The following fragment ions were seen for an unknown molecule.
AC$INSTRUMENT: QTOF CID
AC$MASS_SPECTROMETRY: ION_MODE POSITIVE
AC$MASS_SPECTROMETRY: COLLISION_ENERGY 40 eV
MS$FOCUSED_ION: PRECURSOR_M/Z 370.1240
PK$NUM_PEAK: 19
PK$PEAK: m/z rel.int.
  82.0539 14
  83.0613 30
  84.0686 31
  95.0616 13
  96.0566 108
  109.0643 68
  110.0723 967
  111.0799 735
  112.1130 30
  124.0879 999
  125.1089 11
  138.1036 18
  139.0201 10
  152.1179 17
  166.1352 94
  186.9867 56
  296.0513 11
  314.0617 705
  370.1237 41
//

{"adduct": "[M+H]+", "formula": "C16H20FN3O4S", "smiles": "S(=O)(=O)(Nc1cnn(CC(C)C)c1CC)c1ccc(C(=O)O)cc1F"}
